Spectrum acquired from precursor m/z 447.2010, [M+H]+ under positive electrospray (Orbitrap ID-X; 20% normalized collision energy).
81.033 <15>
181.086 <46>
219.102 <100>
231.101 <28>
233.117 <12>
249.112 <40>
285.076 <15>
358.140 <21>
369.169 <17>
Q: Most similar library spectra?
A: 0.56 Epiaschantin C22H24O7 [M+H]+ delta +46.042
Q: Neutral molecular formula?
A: C24H30O8
Q: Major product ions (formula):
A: 249.112 C14H17O4+; 219.102 C13H15O3+; 181.086 C10H13O3+
Q: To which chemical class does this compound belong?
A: Lignans, neolignans and related compounds / Furanoid lignans
Q: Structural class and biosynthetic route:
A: Shikimates and Phenylpropanoids > Lignans
Q: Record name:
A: Yangambin
Q: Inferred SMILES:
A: COc1cc(C2OCC3C(c4cc(OC)c(OC)c(OC)c4)OCC23)cc(OC)c1OC
Q: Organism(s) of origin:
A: Magnolia biondii, Artemisia arborescens, Virola elongata and 27 more
